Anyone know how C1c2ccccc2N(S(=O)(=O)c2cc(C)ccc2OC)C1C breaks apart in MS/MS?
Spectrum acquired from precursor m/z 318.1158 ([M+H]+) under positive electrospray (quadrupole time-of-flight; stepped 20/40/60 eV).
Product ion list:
318.116 <8> C17H20NO3S+; 196.043 <6> C9H10NO2S+;
148.076 <7>; 133.089 <56> C9H11N+;
132.081 <15> C9H10N+; 118.065 <100> C8H8N+;
105.070 <5> C8H9+; 91.054 <8> C7H7+
